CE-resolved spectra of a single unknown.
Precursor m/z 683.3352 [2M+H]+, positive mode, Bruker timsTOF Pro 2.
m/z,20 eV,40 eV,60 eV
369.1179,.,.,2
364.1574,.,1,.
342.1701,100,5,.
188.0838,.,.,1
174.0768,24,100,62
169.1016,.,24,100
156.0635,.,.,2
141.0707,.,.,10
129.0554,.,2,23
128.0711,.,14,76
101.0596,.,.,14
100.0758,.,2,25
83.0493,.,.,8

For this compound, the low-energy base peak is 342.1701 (C20H24NO4+) and the high-energy base peak is 169.1016 (C13H13+).
Question: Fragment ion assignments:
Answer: 342.1701 C20H24NO4+; 174.0768 C7H12NO4+; 169.1016 C13H13+; 129.0554 C6H9O3+; 128.0711 C6H10NO2+; 101.0596 C5H9O2+; 100.0758 C5H10NO+
Question: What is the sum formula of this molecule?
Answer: C20H23NO4
Question: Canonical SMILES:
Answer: CC1CC(C(=O)NC(C)(C)c2ccc3ccccc3c2)OC1C(=O)O
